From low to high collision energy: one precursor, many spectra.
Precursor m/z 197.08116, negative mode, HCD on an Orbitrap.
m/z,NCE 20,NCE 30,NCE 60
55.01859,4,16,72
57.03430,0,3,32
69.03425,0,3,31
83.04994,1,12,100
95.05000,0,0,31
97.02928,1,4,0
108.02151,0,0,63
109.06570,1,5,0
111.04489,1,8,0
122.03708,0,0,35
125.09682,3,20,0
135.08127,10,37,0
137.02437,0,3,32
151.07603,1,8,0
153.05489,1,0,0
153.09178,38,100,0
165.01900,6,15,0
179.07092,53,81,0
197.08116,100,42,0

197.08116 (C10H13O4-) dominates at low energy and 83.04994 (C5H7O-) at high energy.
ADDUCT: [M-H]-
FRAGMENTS: 179.07092 C10H11O3-, 153.09178 C9H13O2-, 135.08127 C9H11O-, 125.09682 C8H13O-, 122.03708 C7H6O2-, 108.02151 C6H4O2-, 95.05000 C6H7O-, 83.04994 C5H7O-
FORMULA: C10H14O4
CLASS: Lipids and lipid-like molecules > Fatty Acyls > Fatty acids and conjugates
SMILES: CC1=C(CCCCC(=O)O)COC1=O
